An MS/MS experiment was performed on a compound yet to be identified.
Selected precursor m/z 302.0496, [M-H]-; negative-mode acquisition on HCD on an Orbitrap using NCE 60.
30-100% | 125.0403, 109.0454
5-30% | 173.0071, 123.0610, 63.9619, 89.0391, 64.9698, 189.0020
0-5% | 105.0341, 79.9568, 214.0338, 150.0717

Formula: C12H14FNO5S
Groups: carboxylic acid; sulfonamide; benzene ring; morpholine; aryl fluoride
Smiles: Cc1cc(F)cc(S(=O)(=O)N2CCOCC2C(=O)O)c1
